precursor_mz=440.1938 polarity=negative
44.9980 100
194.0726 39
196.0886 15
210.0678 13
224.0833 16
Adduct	[M+HCOO]-
Candidate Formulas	C21H25N5O3 (-0.4 ppm), C18H29ClF3N3O (+1.2 ppm), C16H25F4N5O2 (+2.9 ppm), C21H28ClF2N3 (+4.1 ppm), C19H30N3O4P (-4.5 ppm); 31 CHNOPSFCl formulas within 5 ppm
Formula	C21H25N5O3
Precursor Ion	C22H26N5O5-
Fragments	224.0833 C13H10N3O-; 196.0886 C12H10N3-; 194.0726 C12H8N3-
Name	N-[3-(MORPHOLIN-4-YL)PROPYL]-2-{2-OXO-3-PHENYL-1H,2H,3H-IMIDAZO[4,5-B]PYRIDIN-1-YL}ACETAMIDE
Smiles	C1CN(CCCNC(=O)Cn2c(=O)n(-c3ccccc3)c3ncccc32)CCO1
Instrument	Orbitrap ID-X
Collision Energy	NCE 60%
